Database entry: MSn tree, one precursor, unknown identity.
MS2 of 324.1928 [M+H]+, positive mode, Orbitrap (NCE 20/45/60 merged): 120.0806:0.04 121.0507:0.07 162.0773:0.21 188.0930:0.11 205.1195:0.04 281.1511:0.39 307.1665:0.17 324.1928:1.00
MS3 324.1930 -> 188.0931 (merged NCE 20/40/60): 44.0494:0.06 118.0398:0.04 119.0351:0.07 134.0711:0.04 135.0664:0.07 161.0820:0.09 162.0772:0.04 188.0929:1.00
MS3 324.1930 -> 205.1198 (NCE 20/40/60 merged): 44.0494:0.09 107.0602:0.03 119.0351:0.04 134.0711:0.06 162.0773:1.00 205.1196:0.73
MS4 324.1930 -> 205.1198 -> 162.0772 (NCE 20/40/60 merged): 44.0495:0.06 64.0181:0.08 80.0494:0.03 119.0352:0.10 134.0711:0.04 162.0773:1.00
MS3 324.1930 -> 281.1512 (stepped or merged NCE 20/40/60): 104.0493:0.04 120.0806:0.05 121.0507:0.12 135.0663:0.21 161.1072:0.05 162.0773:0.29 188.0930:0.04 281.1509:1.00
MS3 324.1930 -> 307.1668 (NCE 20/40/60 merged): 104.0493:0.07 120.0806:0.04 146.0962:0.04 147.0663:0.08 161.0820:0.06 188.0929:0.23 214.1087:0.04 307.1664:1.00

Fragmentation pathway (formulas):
C17H22N7+ -(C8H12N2)-> C9H10N5+
C17H22N7+ -(C8H9N)-> C9H13N6+ -(C2H5N)-> C7H8N5+
C17H22N7+ -(C2H5N)-> C15H17N6+
C17H22N7+ -(H3N)-> C17H19N6+
1. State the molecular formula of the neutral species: C17H21N7
2. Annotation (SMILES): NCCn1ncc2c(N3CCN(c4ccccc4)CC3)ncnc21
